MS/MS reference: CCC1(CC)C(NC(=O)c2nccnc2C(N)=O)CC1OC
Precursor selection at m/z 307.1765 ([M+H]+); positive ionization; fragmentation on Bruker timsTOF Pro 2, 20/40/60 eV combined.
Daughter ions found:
**+++ (>30%)** 109.1016 290.1501 141.1278 307.1769 150.0302
**++ (5-30%)** 67.0548 81.0703 99.0810
Collision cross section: 173.9
